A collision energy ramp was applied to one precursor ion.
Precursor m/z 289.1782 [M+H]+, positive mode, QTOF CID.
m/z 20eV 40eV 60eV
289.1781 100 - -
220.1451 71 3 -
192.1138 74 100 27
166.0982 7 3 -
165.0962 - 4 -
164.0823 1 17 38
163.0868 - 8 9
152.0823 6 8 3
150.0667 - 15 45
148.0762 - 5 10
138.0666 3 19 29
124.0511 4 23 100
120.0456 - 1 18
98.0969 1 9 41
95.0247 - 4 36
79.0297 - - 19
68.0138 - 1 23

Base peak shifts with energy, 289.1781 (C14H21N6O+) first, then 124.0511 (C5H6N3O+) at the top of the ramp.
{"formula": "C14H20N6O", "smiles": "c1(N2CCC(Cn3ccnn3)CC2)cc(OCC)ncn1"}
